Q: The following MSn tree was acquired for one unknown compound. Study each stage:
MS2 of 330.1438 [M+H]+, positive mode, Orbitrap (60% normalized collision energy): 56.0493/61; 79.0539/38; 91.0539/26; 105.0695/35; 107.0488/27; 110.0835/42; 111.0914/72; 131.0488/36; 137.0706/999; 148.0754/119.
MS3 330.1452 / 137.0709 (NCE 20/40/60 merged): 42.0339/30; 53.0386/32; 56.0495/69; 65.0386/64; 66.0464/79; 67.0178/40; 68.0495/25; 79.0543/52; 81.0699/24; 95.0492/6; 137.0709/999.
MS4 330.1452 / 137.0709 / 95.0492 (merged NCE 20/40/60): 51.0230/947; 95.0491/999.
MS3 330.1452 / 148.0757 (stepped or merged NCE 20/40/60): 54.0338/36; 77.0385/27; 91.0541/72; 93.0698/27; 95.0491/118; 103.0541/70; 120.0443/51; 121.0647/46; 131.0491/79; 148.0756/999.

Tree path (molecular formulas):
C17H20N3O4+, minus C10H11NO3 gives C7H9N2O+, minus CH2N2 gives C6H7O+
C17H20N3O4+, minus C8H10N2O3 gives C9H10NO+
Based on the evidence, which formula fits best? C17H19N3O4. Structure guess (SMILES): N1(C(=O)c2c(C)nn(C)c2C)CCOc2ccccc2C1C(=O)O. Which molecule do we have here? 4-(1,3,5-trimethyl-1H-pyrazole-4-carbonyl)-2,3,4,5-tetrahydro-1,4-benzoxazepine-5-carboxylic acid.
